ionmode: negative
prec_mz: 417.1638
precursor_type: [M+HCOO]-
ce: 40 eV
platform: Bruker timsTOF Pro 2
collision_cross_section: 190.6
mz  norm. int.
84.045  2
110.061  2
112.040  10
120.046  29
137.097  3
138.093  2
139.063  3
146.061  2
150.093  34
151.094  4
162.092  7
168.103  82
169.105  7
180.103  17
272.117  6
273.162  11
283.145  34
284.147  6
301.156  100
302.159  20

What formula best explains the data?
C18H23F3N2O3
Structure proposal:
CCC(NC(=O)C1CCCN(C(=O)c2ccccc2)C1)C(O)C(F)(F)F
